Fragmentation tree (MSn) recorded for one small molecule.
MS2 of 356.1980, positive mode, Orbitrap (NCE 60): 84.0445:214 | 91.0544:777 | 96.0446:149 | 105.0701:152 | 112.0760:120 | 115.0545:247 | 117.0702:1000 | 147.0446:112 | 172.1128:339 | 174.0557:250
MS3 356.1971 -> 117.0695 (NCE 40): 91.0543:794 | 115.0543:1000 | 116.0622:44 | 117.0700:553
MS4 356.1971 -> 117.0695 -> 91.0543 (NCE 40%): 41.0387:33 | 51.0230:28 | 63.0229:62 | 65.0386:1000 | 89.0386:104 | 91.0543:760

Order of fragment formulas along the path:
C20H26N3O3+ -(C11H17N3O3)-> C9H9+ -(C2H2)-> C7H7+
Adduct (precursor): [M+H]+. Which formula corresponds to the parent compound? C20H25N3O3. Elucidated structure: c1ccc(C2CC2N2CC(NC(=O)C3(C)CCC(=O)NC3)CC2=O)cc1.
